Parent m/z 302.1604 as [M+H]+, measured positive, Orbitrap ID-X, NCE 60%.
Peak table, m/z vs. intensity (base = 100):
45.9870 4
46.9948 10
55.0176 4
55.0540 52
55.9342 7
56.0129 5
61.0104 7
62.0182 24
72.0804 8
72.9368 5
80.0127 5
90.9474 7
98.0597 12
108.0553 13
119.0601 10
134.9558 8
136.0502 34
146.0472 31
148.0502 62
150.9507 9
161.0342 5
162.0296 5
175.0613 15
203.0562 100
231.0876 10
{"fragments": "231.0876 C11H11N4O2+; 203.0562 C9H7N4O2+; 175.0613 C8H7N4O+; 148.0502 C7H6N3O+; 136.0502 C6H6N3O+; 108.0553 C5H6N3+; 98.0597 C5H8NO+; 55.0540 C4H7+", "formula": "C15H19N5O2", "rdbe": "9", "groups": "amide; pyrrolidine; pyrazole", "smiles": "CCOc1ccc(-n2ncc(C(=O)N3CCCC3)c2C)nn1"}
